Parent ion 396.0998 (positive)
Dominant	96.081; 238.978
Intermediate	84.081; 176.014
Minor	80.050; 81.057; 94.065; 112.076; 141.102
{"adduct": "[M+H]+", "candidate_formulas": "C12H15F6N3O5 (+2.4 ppm), C17H19Cl2N5O2 (+2.4 ppm), C12H24ClF2N3O3S2 (+2.4 ppm), C12H24ClFNO8P (+3.3 ppm), C12H16ClF6N5O (-5.7 ppm); 177 CHNOPSFCl formulas within 10 ppm", "formula": "C17H19Cl2N5O2", "diagnostic_ions": "84.081 = tetrahydropyridinium (piperidine type)", "groups": "amide, tertiary amine, benzene ring, piperidine, pyrazole, aryl chloride", "smiles": "NC(=O)CN1CCCC(NC(=O)c2ccn(-c3ccc(Cl)cc3Cl)n2)C1", "instrument": "Bruker timsTOF Pro 2", "collision_energy": "60 eV", "ccs": "200.1"}
